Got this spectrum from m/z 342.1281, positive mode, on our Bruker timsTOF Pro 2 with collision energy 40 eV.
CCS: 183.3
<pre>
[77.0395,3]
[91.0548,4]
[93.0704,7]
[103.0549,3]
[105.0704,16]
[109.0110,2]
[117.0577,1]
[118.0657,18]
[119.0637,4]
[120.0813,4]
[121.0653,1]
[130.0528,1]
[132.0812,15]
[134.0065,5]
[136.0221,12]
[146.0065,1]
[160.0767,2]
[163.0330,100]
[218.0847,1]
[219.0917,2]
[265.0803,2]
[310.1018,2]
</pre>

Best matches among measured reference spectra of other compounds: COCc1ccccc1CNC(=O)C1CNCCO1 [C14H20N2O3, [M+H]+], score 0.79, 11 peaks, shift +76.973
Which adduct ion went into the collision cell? [M+H]+
Formulas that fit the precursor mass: C18H19N3O2S (+3.0 ppm), C13H20ClN7S (+5.5 ppm), C11H16FN9OS (+7.5 ppm), C18H16FN3O3 (+9.5 ppm); 65 CHNOPSFCl formulas within 10 ppm
Formula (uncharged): C18H19N3O2S
SMILES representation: COCc1ccccc1CNC(=O)Cn1ccc(-c2ccsc2)n1
